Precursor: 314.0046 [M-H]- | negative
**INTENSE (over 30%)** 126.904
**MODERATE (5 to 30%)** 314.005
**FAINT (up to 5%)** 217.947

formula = C12H14INO
rdbe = 6
smiles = O=C(Nc1ccc(I)cc1)C1CCCC1
instrument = Orbitrap ID-X
collision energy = 45% (normalized)
